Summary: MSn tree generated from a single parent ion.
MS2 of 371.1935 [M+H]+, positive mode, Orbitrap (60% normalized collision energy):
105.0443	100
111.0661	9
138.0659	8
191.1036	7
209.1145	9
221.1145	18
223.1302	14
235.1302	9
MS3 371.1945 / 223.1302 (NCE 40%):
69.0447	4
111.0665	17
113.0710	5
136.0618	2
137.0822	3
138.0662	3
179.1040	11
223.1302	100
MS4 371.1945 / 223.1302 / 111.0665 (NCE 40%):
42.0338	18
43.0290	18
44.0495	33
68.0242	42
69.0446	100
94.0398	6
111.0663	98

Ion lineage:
C17H23N8O2+, minus C8H8N2O gives C9H15N6O+
Q: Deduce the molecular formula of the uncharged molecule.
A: C17H22N8O2
Q: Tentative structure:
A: C1COCCN1c1nc(NN=Cc2ccccn2)nc(N2CCOCC2)n1
